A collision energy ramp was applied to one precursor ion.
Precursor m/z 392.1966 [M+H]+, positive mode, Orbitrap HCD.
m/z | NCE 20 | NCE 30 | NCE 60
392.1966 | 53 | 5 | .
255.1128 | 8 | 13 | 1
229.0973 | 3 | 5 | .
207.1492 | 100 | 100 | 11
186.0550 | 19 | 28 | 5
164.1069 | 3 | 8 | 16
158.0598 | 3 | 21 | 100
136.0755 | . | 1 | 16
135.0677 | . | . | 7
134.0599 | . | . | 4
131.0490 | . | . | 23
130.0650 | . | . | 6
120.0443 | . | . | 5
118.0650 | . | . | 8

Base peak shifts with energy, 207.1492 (C12H19N2O+) first, then 158.0598 (C10H8NO+) at the top of the ramp.
1. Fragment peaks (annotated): 255.1128 C15H15N2O2+, 207.1492 C12H19N2O+, 186.0550 C11H8NO2+, 164.1069 C10H14NO+, 158.0598 C10H8NO+, 136.0755 C8H10NO+, 131.0490 C9H7O+
2. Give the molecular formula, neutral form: C23H25N3O3
3. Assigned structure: CCOc1ccccc1N1CCN(C(=O)Cc2cc3ccccc3c(=O)[nH]2)CC1
